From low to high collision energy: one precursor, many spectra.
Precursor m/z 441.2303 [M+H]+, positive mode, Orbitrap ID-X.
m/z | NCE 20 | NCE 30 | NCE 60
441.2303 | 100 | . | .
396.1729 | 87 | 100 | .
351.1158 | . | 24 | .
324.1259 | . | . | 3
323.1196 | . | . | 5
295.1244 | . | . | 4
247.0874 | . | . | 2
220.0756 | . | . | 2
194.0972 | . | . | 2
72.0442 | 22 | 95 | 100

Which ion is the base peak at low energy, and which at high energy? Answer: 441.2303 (C27H29N4O2+) and 72.0442 (C3H6NO+), respectively.
formula: C27H28N4O2
smiles: CN(C)Cc1cccc(N=C(c2ccccc2)c2c(O)[nH]c3cc(C(=O)N(C)C)ccc23)c1
